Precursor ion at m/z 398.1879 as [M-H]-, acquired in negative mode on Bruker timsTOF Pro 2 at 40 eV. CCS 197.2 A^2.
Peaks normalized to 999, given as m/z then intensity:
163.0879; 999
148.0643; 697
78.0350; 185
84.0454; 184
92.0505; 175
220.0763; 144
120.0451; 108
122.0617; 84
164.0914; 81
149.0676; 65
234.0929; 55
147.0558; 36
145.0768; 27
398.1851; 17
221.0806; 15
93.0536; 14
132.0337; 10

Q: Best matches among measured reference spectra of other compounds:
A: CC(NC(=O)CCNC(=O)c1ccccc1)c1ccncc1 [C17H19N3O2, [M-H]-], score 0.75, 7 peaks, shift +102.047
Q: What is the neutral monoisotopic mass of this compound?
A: 399.1947
Q: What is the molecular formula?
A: C25H25N3O2
Q: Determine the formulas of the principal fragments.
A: 163.0879 C9H11N2O-; 148.0643 C8H8N2O-; 78.0350 C5H4N-
Q: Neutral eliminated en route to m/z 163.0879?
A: C16H13NO
Q: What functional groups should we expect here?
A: amide, methoxy, benzene ring, pyridine, indole
Q: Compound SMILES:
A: COc1ccc(-c2[nH]c3ccccc3c2CCC(=O)NC(C)c2ccncc2)cc1
